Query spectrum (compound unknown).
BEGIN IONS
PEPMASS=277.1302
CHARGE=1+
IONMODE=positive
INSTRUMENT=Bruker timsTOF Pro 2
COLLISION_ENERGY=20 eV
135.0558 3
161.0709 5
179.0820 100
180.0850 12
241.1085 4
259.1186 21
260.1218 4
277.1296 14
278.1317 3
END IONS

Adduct [M+H]+ -> M = 277.1302 - 1.0073 = 276.1229 Da
Only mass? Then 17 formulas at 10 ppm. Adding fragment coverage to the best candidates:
C8H19F3N4OS -0.9 ppm, 22%
C10H17FN4O4 -1.7 ppm, 22%
C13H16N4O3 +2.5 ppm, 85%
C13H24O2S2 +4.2 ppm, 16%
C8H17ClN8O +5.6 ppm, 83%
Of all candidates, C13H16N4O3 explains the product ions best (+2.5 ppm, RDBE 8).
Can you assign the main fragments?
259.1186 C13H15N4O2+, loss of water (H2O)
241.1085 C13H13N4O+, loss of two waters (H4O2)
179.0820 C9H11N2O2+, loss of C4H6N2O
161.0709 C9H9N2O+, loss of C4H8N2O2
135.0558 C7H7N2O+, loss of C6H10N2O2
The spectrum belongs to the C13H16N4O3 compound CC1Cc2c(C(=O)NCc3ccon3)n[nH]c2C(C)O1.
